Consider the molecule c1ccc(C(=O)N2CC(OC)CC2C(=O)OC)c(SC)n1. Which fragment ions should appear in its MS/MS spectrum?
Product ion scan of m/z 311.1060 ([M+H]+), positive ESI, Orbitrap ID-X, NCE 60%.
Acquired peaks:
{"peakList": {"96.0442": [1.00, "C5H6NO+"], "152.0165": [0.70, "C7H6NOS+"], "124.0214": [0.69, "C6H6NS+"], "80.0492": [0.25, "C5H6N+"], "97.0104": 0.11, "78.0336": [0.11, "C5H4N+"], "44.9792": [0.03, "CHS+"], "122.0058": [0.03, "C6H4NS+"]}}
